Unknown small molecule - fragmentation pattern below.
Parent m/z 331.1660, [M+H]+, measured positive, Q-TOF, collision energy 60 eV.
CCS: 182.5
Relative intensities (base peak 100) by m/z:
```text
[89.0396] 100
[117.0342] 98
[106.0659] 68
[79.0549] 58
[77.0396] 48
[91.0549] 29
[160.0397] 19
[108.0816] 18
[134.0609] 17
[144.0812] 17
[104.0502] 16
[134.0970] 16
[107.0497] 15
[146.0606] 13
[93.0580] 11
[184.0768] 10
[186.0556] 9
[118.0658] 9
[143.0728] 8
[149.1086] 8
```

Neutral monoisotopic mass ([M+H]+): 331.1660 - 1.0073 = 330.1587 Da
The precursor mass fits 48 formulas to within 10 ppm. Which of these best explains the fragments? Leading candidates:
C18H22N2O4 +2.3 ppm, 100%
C16H19FN6O -5.2 ppm, 100%
C12H23N6O3P +5.4 ppm, 97%
C18H23ClN4 -7.3 ppm, 95%
Fragment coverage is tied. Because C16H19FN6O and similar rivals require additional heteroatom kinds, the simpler C18H22N2O4 is chosen (+2.3 ppm; RDBE 9).
Fragment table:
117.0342 C8H5O+, loss of C10H18N2O3
106.0659 C7H8N+, loss of C11H15NO4
89.0396 C7H5+, loss of C11H18N2O4
79.0549 C6H7+, loss of C12H16N2O4
77.0396 C6H5+, loss of C12H18N2O4; phenyl
Bond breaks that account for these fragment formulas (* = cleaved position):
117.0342 *C(=O)c1ccc(C)c(*)c1
106.0659 *Nc1cc(*)ccc1C
89.0396 *c1ccc(C)c(*)c1
79.0549 *C1CC=CCC1*
The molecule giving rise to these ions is CCNC(=O)c1ccc(C)c(NC(=O)C2CC=CCC2C(=O)O)c1 (C18H22N2O4).
